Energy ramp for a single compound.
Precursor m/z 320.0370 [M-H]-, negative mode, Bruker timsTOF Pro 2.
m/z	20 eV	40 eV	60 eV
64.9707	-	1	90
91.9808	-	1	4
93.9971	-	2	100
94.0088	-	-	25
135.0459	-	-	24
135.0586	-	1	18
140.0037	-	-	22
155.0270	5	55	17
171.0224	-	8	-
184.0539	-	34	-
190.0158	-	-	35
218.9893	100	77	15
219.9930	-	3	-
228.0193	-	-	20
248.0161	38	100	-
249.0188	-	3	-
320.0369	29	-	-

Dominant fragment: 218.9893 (C8H8ClO3S-) at low energy, 93.9971 (CH4NO2S-) at high energy.
For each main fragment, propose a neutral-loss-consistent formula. 248.0161 C9H11ClNO3S-, 218.9893 C8H8ClO3S-, 155.0270 C8H8ClO-, 93.9971 CH4NO2S-, 64.9707 HO2S-
Empirical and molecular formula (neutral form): C12H16ClNO5S
Report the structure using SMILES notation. COCc1cc(Cl)cc(S(=O)(=O)N(C)C(C)C(=O)O)c1
Annotated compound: 2-[N-methyl-3-chloro-5-(methoxymethyl)benzenesulfonamido]propanoic acid
